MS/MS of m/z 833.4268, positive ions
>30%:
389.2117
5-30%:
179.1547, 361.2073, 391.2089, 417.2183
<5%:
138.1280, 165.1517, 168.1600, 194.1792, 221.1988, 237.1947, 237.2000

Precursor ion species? [2M+H]+
Computed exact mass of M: 416.2091
Provide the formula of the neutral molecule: C21H29ClN6O
Fragment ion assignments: 237.1947 C14H25N2O+; 179.1547 C11H19N2+
2D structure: CCC(C(=O)N1CCCC2(CCN(C)CC2)C1)n1nnc(-c2ccc(Cl)cc2)n1
Identity: 2-[5-(4-chlorophenyl)-2H-1,2,3,4-tetrazol-2-yl]-1-{9-methyl-2,9-diazaspiro[5.5]undecan-2-yl}butan-1-one
Instrument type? Bruker timsTOF Pro 2
Energy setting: 60 eV
CCS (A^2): 283.9
